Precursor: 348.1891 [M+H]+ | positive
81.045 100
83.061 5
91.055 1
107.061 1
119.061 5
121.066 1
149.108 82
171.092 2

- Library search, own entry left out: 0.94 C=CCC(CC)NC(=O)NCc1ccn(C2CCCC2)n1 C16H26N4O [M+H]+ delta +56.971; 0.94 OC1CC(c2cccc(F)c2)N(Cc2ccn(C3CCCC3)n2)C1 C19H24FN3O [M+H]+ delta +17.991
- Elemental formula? C19H23F2N3O
- Assigned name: 1-[(1-cyclopentyl-1H-pyrazol-3-yl)methyl]-5-(2,5-difluorophenyl)pyrrolidin-3-ol
- Connectivity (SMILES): OC1CC(c2cc(F)ccc2F)N(Cc2ccn(C3CCCC3)n2)C1
- Which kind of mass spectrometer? Bruker timsTOF Pro 2
- Collision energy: 40 eV
- CCS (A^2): 180.6
